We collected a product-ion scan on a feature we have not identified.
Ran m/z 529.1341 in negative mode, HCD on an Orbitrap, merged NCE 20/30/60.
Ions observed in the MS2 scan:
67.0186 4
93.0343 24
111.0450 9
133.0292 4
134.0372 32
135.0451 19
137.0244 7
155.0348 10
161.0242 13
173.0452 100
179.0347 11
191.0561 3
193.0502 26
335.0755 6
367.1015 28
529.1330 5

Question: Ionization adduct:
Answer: [M-H]-
Question: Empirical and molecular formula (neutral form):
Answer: C26H26O12
Question: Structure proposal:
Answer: COc1ccc(C=CC(=O)OC2C(O)CC(O)(C(=O)O)CC2OC(=O)C=Cc2ccc(O)c(O)c2)cc1O
